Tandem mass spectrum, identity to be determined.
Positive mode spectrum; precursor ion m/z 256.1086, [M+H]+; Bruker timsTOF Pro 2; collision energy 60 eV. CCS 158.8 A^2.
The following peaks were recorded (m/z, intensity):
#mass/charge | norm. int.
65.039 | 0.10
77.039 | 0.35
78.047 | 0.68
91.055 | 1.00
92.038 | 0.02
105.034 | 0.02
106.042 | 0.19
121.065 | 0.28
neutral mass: 255.1008
precursor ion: C14H14N3O2+
formula: C14H13N3O2
rdbe: 10
groups: methoxy, benzene ring, pyridine
name: 2-[(3-methoxyphenyl)methyl]-2H,3H-[1,2,4]triazolo[4,3-a]pyridin-3-one
smiles: COc1cccc(Cn2nc3ccccn3c2=O)c1
